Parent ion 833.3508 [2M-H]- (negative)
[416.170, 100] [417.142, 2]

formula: C21H22F3N5O
fragments: 416.170 C21H21F3N5O-
instrument: Bruker timsTOF Pro 2
collision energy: 40 eV
ccs: 290.9
